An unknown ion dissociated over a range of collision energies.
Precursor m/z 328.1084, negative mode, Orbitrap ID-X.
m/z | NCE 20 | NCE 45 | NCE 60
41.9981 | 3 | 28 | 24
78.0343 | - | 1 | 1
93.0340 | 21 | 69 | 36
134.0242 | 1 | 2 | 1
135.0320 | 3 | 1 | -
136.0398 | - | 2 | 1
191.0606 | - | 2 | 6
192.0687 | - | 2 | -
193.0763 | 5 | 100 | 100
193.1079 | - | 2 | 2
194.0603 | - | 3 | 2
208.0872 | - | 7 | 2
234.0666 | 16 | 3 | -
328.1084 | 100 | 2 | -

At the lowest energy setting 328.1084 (C20H14N3O2-) is the base peak; at the highest, 193.0763 (C13H9N2-) is.
What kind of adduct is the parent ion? [M-H]-. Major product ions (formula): 234.0666 C14H8N3O-; 193.0763 C13H9N2-; 93.0340 C6H5O-; 41.9981 CNO-. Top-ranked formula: C20H15N3O2. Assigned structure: O=C(NNc1c2ccccc2nc2ccccc12)c1ccc(O)cc1. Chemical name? N'-(acridin-9-yl)-4-hydroxybenzohydrazide.
